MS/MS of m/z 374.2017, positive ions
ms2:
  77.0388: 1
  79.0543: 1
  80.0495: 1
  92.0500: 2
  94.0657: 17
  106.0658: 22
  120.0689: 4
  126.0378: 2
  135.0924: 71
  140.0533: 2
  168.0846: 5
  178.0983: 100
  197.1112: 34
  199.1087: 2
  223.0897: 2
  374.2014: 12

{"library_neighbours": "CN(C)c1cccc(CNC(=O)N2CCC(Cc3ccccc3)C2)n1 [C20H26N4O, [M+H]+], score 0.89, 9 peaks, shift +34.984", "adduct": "[M+H]+", "formula": "C19H27N5OS", "fragments": "197.1112 C10H17N2S+; 178.0983 C9H12N3O+; 135.0924 C8H11N2+", "rdbe": "9", "smiles": "CCc1csc(C2CCCN(C(=O)NCc3cccc(N(C)C)n3)C2)n1", "name": "N-{[6-(dimethylamino)pyridin-2-yl]methyl}-3-(4-ethyl-1,3-thiazol-2-yl)piperidine-1-carboxamide", "instrument": "Bruker timsTOF Pro 2", "collision_energy": "20/40/60 eV combined", "ccs": "185.3"}
